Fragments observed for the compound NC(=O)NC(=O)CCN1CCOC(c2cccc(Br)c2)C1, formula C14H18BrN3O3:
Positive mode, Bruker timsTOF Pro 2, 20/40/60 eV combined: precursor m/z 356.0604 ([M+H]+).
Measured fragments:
341.0326 100
339.0315 76
254.0195 32
254.0119 24
224.0089 17
211.9888 13
174.0933 11
170.9643 11
145.0882 13
130.0673 37
128.0632 16
118.0756 20
104.0635 11
Ion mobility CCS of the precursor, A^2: 169.2
